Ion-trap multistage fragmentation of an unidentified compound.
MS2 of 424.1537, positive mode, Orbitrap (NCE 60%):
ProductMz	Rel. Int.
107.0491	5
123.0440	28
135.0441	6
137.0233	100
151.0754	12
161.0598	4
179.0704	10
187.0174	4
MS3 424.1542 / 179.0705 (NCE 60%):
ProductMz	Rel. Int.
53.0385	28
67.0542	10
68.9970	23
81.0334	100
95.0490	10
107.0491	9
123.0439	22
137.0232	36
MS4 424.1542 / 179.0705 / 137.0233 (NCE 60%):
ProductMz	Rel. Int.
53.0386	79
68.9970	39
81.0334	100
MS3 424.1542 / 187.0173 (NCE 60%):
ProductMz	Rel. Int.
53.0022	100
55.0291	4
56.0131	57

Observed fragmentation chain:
C19H26N3O6S+, minus C9H15N3O3S gives C10H11O3+, minus C3H6 gives C7H5O3+
C19H26N3O6S+, minus C13H19NO3 gives C6H7N2O3S+
What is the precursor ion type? [M+H]+
Determine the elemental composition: C19H25N3O6S
Structure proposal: O(CCC)c1ccc(C(=O)NS(=O)(=O)c2cnn3c2OCCC3)c(OCCC)c1
